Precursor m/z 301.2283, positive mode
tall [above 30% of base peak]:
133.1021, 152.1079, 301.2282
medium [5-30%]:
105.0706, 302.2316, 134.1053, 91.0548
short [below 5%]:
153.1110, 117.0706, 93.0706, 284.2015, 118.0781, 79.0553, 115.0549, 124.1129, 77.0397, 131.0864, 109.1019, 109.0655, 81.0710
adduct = [M+H]+
neutral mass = 300.2202
formula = C19H28N2O
diagnostic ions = 91.0548 = benzyl/tropylium, 77.0397 = phenyl
smiles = Cc1cc(C)c(CNC(=O)CC2CC3CCC(C2)N3)c(C)c1
instrument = Bruker timsTOF Pro 2
collision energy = 20/40/60 eV combined
ccs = 183.4
